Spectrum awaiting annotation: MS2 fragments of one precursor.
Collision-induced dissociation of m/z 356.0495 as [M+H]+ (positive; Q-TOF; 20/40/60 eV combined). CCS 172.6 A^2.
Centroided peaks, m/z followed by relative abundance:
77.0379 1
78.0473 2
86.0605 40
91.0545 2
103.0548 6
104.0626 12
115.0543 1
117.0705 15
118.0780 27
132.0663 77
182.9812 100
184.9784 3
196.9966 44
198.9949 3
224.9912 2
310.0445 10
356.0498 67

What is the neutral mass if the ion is [M+H]+? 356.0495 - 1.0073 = 355.0422 Da.
The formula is C15H18BrNO4 (+0.9 ppm, RDBE 7).
Top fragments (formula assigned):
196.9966 C9H10Br+, loss of C6H9NO4
182.9812 C8H8Br+, loss of C7H11NO4
132.0663 C5H10NO3+, loss of C10H9BrO
118.0780 C9H10+, loss of C6H9BrNO4
86.0605 C4H8NO+, loss of C11H11BrO3
Matched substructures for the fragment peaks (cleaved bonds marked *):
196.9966 *CCc1ccc(Br)c(C)c1
182.9812 *Cc1ccc(Br)c(C)c1
132.0663 *N1CCOC(C(=O)O)C1
118.0780 *CCc1ccc(*)c(C)c1
Confirmed: Cc1cc(CCC(=O)N2CCOC(C(=O)O)C2)ccc1Br (C15H18BrNO4).
